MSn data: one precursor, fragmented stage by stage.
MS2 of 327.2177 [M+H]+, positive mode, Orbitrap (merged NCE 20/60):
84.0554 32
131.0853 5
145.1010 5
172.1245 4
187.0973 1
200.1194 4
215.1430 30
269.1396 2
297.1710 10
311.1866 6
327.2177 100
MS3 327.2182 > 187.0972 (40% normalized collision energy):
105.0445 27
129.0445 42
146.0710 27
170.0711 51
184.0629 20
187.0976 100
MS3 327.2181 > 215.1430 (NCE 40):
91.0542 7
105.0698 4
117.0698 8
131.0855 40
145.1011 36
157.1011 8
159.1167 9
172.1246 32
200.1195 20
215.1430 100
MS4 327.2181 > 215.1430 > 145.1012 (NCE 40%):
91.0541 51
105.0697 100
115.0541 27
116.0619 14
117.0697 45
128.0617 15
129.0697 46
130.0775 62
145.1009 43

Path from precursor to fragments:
C19H27N4O+ -(C9H16O)-> C10H11N4+
C19H27N4O+ -(C4H8N4)-> C15H19O+ -(C4H6O)-> C11H13+
FORMULA: C19H26N4O
SMILES: c1c(C(=O)NCc2cnnn2C)ccc2c1C(C)(C)CCC2(C)C
